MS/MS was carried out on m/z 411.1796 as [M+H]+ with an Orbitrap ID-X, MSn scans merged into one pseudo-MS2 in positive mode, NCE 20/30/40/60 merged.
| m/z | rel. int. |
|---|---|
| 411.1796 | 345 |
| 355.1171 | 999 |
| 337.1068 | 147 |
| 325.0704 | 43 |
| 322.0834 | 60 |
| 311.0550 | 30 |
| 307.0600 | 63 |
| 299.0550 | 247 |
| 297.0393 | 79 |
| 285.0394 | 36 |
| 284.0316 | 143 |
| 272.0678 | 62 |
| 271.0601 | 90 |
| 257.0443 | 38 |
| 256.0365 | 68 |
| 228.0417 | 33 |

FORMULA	C24H26O6
FRAGMENTS	355.1171 C20H19O6+; 337.1068 C20H17O5+; 299.0550 C16H11O6+; 284.0316 C15H8O6+; 271.0601 C15H11O5+
CLASS	Benzopyrans
NP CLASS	Shikimates and Phenylpropanoids; Xanthones
SMILES	COc1c(O)cc2oc3cc(O)c4c(c3c(=O)c2c1CC=C(C)C)OC(C)(C)CC4
NAME	1-Isomangostin
REPORTED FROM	Garcinia mangostana
